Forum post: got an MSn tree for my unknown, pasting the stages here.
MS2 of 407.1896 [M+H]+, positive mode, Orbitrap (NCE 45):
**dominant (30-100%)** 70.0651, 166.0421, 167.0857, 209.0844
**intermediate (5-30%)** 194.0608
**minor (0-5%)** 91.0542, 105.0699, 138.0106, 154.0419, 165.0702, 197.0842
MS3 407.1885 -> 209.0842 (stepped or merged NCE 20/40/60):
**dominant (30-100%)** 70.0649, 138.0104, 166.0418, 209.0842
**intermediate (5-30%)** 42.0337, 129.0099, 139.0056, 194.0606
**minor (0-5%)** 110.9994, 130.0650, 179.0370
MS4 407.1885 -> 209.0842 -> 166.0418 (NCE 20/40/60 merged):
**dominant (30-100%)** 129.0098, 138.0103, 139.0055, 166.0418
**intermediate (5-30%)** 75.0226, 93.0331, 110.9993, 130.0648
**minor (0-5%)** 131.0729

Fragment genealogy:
C25H28ClN2O+ -(C14H14O)-> C11H14ClN2+ -(C2H5N)-> C9H9ClN+
formula	C25H27ClN2O
smiles	OC(CN1CCN(c2cccc(Cl)c2)CC1)C(c1ccccc1)c1ccccc1
